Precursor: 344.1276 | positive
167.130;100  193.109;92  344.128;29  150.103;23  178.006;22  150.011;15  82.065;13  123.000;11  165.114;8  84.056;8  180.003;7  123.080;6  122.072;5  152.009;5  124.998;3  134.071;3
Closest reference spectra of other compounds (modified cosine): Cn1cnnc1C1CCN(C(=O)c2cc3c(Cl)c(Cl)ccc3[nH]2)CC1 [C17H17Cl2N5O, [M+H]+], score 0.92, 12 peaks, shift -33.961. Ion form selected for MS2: [M+H]+. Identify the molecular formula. C17H18ClN5O. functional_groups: amide; benzene ring; indole; piperidine; aryl chloride. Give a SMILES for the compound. Cn1cnnc1C1CCN(C(=O)c2[nH]c3ccccc3c2Cl)CC1. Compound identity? 3-chloro-2-[4-(4-methyl-4H-1,2,4-triazol-3-yl)piperidine-1-carbonyl]-1H-indole. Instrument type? Bruker timsTOF Pro 2. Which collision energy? 20/40/60 eV combined. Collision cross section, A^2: 180.2.
